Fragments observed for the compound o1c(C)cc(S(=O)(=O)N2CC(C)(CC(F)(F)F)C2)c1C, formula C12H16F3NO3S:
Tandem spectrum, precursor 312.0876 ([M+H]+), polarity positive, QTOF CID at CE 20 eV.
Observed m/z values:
159.011, 100% (C6H7O3S+)
312.088, 51% (C12H17F3NO3S+)
111.045, 15%
248.126, 7%
152.068, 7% (C6H9F3N+)
154.084, 5% (C6H11F3N+)
204.100, 4%
95.050, 2%
Ion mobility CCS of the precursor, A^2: 160.2
